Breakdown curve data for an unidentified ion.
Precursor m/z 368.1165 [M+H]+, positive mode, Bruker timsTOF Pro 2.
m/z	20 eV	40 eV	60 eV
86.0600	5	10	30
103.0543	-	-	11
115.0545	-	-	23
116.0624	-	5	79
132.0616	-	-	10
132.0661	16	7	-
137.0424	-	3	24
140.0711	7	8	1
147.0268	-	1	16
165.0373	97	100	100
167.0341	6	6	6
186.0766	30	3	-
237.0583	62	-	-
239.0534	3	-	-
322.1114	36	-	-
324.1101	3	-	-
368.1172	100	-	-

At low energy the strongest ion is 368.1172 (C17H22NO6S+), but at high energy 165.0373 (C9H9OS+) outgrows it.
Based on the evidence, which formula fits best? C17H21NO6S. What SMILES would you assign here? O=C(O)C1CN(C(=O)CCS(=O)(=O)c2ccc3c(c2)CCC3)CCO1.
